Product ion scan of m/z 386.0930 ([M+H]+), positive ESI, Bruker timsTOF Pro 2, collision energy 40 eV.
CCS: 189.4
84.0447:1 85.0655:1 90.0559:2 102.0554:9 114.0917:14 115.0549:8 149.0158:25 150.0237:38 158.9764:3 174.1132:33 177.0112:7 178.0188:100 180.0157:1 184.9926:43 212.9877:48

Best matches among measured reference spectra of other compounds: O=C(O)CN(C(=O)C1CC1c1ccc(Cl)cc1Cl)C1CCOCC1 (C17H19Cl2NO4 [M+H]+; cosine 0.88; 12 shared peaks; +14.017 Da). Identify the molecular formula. C18H21Cl2NO4. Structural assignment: O=C(O)CCN(C(=O)C1CC1c1cc(Cl)cc(Cl)c1)C1CCOCC1.
